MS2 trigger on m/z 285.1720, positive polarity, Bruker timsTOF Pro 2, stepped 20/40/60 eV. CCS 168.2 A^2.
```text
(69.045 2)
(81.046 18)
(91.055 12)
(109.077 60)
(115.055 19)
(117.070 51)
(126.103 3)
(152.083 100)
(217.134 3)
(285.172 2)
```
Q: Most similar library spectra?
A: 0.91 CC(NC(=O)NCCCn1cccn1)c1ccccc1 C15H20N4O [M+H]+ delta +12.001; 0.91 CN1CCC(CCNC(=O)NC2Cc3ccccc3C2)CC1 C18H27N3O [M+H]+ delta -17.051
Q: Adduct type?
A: [M+H]+
Q: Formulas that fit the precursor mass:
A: C16H20N4O (+3.6 ppm), C10H22F2N4O3 (-4.5 ppm), C15H24O5 (+8.3 ppm), C9H17FN10 (+9.0 ppm); 16 CHNOPSFCl formulas within 10 ppm
Q: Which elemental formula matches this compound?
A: C16H20N4O
Q: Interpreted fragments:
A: 152.083 C7H10N3O+, 117.070 C9H9+, 109.077 C6H9N2+
Q: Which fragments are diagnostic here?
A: 91.055 = benzyl/tropylium
Q: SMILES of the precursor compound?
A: O=C(NCCCn1cccn1)N1CCC1c1ccccc1
Q: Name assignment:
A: 2-phenyl-N-[3-(1H-pyrazol-1-yl)propyl]azetidine-1-carboxamide
